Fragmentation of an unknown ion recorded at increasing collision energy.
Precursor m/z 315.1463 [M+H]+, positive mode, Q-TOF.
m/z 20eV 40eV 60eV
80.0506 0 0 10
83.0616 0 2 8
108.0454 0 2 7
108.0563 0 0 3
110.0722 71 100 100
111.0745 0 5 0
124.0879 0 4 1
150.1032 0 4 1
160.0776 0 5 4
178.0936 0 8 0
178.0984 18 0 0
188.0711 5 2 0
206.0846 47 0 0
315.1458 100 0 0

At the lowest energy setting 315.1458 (C16H19N4O3+) is the base peak; at the highest, 110.0722 (C5H8N3+) is.
So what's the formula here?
C16H18N4O3
Which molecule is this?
N-(2-hydroxyphenyl)-1-(1-methyl-1H-pyrazol-4-yl)-6-oxopiperidine-3-carboxamide
Compound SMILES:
Cn1cc(N2CC(C(=O)Nc3ccccc3O)CCC2=O)cn1
